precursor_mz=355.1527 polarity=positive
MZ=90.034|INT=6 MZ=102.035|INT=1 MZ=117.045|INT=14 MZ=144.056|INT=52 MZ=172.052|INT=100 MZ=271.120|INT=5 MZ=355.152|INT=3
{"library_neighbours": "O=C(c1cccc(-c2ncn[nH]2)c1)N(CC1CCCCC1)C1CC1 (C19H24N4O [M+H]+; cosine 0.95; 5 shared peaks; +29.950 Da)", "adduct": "[M+H]+", "formula": "C17H18N6O3", "fragments": "271.120 C14H15N4O2+; 172.052 C9H6N3O+; 144.056 C8H6N3+; 90.034 C6H4N+", "smiles": "Cc1noc(C2C(C)OCCN2C(=O)c2cccc(-c3ncn[nH]3)c2)n1", "instrument": "Bruker timsTOF Pro 2", "collision_energy": "stepped 20/40/60 eV", "ccs": "181.4"}
